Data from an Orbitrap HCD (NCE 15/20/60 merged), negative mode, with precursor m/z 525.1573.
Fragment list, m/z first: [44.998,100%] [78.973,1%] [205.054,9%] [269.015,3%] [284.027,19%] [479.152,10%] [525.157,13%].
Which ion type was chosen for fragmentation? [M+HCOO]-. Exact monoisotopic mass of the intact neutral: 480.1598. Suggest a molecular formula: C22H29ClN4O4S. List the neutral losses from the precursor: CH2O2 (formic acid from the adduct) to 479.152. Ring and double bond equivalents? 10. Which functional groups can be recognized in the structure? amide, sulfonamide, benzene ring, piperidine, pyrazole, aryl chloride. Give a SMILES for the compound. Cc1nn(-c2ccc(Cl)cc2)c(C)c1S(=O)(=O)N1CCC(C(=O)NCC2CCCO2)CC1. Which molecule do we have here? 1-{[1-(4-CHLOROPHENYL)-3,5-DIMETHYL-1H-PYRAZOL-4-YL]SULFONYL}-N-[(OXOLAN-2-YL)METHYL]PIPERIDINE-4-CARBOXAMIDE.
